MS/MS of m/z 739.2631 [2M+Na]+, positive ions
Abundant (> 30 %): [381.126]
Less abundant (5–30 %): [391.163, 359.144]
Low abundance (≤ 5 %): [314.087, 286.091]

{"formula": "C14H17F3N6O2", "instrument": "Bruker timsTOF Pro 2", "collision_energy": "20/40/60 eV combined", "ccs": "246.3"}
